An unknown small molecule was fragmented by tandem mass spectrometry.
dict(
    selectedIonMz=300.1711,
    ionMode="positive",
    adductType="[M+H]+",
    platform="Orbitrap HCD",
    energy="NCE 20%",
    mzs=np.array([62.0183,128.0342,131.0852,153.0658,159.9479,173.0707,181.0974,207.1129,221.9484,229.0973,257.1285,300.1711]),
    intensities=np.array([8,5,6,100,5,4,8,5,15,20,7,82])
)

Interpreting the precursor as [M+H]+ gives M = 300.1711 - 1.0073, i.e. 299.1638 Da.
Entry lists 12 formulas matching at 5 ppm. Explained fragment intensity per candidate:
C9H23ClFN7O +0.5 ppm, 80%
C17H21N3O2 +1.5 ppm, 82%
C14H22FN3O3 -2.3 ppm, 68%
Best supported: C17H21N3O2, mass error +1.5 ppm, RDBE 9.
Formulas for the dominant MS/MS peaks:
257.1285 C15H17N2O2+, loss of C2H5N
229.0973 C13H13N2O2+, loss of C4H9N
207.1129 C11H15N2O2+, loss of C6H7N
181.0974 C9H13N2O2+, loss of C8H9N
173.0707 C10H9N2O+, loss of C7H13NO
153.0658 C7H9N2O2+, loss of C10H13N
131.0852 C10H11+, loss of C7H11N3O2
Here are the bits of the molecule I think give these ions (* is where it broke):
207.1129 *CCN(C(=O)c1coc(C)n1)C(C*)CC
153.0658 *CCN(*)C(=O)c1coc(C)n1
Formula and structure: C17H21N3O2; CCC1CN(c2ccccc2)CCN1C(=O)c1coc(C)n1
